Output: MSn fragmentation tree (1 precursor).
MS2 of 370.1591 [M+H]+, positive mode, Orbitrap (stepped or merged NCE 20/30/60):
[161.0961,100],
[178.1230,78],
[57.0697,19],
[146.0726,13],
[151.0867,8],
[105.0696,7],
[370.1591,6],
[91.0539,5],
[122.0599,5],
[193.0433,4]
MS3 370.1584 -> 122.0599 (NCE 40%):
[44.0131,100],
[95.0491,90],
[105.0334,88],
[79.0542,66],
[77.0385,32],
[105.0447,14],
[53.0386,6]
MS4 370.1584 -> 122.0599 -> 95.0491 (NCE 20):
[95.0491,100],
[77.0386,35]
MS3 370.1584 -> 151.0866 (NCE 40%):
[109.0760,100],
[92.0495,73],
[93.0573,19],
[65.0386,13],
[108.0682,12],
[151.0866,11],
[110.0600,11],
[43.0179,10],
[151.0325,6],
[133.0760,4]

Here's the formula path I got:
C20H24N3O2S+ -(C13H16N2OS)-> C7H8NO+ -(CHN)-> C6H7O+
C20H24N3O2S+ -(C12H13NOS)-> C8H11N2O+
{"formula": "C20H23N3O2S", "class": "Benzene and substituted derivatives / N-phenylthioureas", "smiles": "CC(=O)Nc1ccc(NC(=S)NC(=O)c2ccc(C(C)(C)C)cc2)cc1", "name": "Tenovin-1"}
